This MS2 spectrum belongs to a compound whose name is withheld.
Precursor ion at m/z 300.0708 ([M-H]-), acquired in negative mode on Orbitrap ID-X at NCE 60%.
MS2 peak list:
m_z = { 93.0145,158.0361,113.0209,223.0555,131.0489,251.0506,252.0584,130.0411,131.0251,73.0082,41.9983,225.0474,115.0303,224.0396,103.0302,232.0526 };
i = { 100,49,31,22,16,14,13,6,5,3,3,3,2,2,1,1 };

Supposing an [M-H]- ion, M works out to 300.0708 + 1.0073 = 301.0781 Da.
A 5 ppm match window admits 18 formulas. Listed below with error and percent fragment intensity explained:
C6H11ClF3N9 +0.9 ppm, 96%
C14H9F2N5O +1.9 ppm, 100%
C11H10F3N5O2 -1.9 ppm, 92%
C7H17FN5O3PS +2.3 ppm, 82%
C12H14F2N3O2P -3.6 ppm, 92%
No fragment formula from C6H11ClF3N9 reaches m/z 41.9983, yet C14H9F2N5O explains it as CNO-.
Of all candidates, C14H9F2N5O explains the product ions best (+1.9 ppm, RDBE 12).
The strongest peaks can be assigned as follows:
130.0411 C7H4N3-, loss of C7H4F2N2O
113.0209 C6H3F2-, loss of C8H5N5O
93.0145 C6H2F-, loss of C8H6FN5O
73.0082 C6H-, loss of C8H7F2N5O
Bond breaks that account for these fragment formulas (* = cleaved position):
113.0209 *c1ccc(F)cc1F
73.0082 *c1ccc(*)cc1
Result: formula C14H9F2N5O, SMILES O=C(Nc1ccc(-n2cnnn2)cc1)c1ccc(F)cc1F
